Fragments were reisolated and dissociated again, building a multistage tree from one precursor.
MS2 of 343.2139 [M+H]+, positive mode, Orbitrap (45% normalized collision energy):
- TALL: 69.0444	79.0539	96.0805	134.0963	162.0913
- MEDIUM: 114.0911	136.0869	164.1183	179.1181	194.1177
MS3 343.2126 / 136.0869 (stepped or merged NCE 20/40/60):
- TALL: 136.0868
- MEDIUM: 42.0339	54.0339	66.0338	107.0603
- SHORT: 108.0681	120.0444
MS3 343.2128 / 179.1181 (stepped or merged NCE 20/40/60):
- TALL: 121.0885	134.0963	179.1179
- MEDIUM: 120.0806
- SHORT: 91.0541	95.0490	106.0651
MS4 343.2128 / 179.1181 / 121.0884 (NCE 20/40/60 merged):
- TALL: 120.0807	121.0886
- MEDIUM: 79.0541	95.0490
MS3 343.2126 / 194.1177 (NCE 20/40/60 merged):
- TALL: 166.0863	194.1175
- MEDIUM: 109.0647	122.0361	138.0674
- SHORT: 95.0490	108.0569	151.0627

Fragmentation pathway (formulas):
C19H27N4O2+, minus C12H17NO2 gives C7H10N3+
C19H27N4O2+, minus C9H12N2O gives C10H15N2O+, minus C2H4NO gives C8H11N+
Which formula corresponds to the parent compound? C19H26N4O2
Annotation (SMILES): Cc1cc(CCC(=O)NC2CC(Cn3cccn3)CC2O)cc(C)n1
Can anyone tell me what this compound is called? rac-3-(2,6-dimethylpyridin-4-yl)-N-[(1R,2R)-2-hydroxy-4-[(1H-pyrazol-1-yl)methyl]cyclopentyl]propanamide
